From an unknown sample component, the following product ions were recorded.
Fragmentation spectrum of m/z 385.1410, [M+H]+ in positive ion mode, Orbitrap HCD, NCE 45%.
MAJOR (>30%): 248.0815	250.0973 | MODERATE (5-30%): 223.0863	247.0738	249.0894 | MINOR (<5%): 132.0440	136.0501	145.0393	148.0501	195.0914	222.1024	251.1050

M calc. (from [M+H]+): 385.1410 - 1.0073 = 384.1337 Da
Of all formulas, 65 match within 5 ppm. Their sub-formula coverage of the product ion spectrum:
C21H16N6O2 +0.7 ppm, 100%
C18H17FN6O3 -2.3 ppm, 100%
C13H20N8O4S +2.3 ppm, 100%
Tie-break: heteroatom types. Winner C21H16N6O2 (+0.7 ppm, RDBE 17); runner-up C18H17FN6O3 needs more element kinds.
Interpretation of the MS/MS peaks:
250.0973 C15H12N3O+, loss of C6H5N3O
248.0815 C15H10N3O+, loss of C6H7N3O
222.1024 C14H12N3+, loss of C7H5N3O2
148.0501 C7H6N3O+, loss of C14H11N3O
145.0393 C8H5N2O+, loss of C13H12N4O
132.0440 C8H6NO+, loss of C13H11N5O
Fragment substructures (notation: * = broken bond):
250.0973 *Cc1cccc(NC(=O)c2ccc3cncn3c2)c1
248.0815 *Cc1cccc(NC(=O)c2ccc3cncn3c2)c1
148.0501 *Cn1nc2ccccn2c1=O
145.0393 *C(=O)c1ccc2cncn2c1
Taken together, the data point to c1c(Cn2nc3ccccn3c2=O)cccc1NC(=O)c1ccc2cncn2c1 (C21H16N6O2).
